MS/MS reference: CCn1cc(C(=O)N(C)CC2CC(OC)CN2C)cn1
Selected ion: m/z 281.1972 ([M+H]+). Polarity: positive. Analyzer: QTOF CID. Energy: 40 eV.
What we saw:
68.050 2 C4H6N+
79.055 3 C6H7+
80.050 2 C5H6N+
81.057 5 C5H7N+
82.065 5 C5H8N+
85.065 2 C5H9O+
94.066 12 C6H8N+
95.024 56 C4H3N2O+
96.081 37 C6H10N+
100.076 2 C5H10NO+
123.056 100 C6H7N2O+
128.107 44 C7H14NO+
Collision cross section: 165.0
